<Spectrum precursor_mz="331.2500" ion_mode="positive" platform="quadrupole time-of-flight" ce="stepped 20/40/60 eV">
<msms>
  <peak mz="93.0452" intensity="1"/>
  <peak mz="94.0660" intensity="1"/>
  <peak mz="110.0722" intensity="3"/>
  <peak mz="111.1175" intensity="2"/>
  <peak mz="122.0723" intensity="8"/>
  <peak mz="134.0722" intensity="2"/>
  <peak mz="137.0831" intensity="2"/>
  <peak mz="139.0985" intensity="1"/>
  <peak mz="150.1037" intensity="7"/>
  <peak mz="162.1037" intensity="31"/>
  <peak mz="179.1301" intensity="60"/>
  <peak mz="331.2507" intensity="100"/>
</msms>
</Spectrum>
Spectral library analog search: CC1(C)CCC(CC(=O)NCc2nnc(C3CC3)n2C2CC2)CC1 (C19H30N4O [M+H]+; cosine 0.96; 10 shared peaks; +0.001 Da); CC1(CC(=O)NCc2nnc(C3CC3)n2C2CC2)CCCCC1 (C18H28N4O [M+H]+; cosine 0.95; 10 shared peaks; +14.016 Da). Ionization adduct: [M+H]+. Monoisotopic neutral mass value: 330.2420. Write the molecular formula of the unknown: C19H30N4O. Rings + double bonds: 7. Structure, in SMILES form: CC1(C)CCCCC1CC(=O)NCc1nnc(C2CC2)n1C1CC1.
